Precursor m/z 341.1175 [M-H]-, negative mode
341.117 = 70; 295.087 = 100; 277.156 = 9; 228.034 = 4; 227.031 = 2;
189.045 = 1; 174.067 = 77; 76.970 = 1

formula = C15H22N2O5S
instrument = Orbitrap ID-X
collision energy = NCE 20%
